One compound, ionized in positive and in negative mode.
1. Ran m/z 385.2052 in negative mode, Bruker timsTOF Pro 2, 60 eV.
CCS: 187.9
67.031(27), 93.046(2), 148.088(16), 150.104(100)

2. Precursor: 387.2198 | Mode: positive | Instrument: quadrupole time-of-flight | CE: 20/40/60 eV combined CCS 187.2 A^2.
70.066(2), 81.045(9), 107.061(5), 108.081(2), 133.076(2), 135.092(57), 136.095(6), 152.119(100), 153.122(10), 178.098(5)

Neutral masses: 386.2125 from 385.2052 as [M-H]-; 386.2125 from 387.2198 as [M+H]+.
Formula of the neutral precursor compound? C21H27FN4O2. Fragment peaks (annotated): from the [M+H]+ precursor, 178.098 C9H12N3O+; 107.061 C6H7N2+; 81.045 C4H5N2+. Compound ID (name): N-{[4-(4-fluorophenyl)oxan-4-yl]methyl}-2-(1H-pyrazol-3-yl)piperidine-1-carboxamide. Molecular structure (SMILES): O=C(NCC1(c2ccc(F)cc2)CCOCC1)N1CCCCC1c1cc[nH]n1.
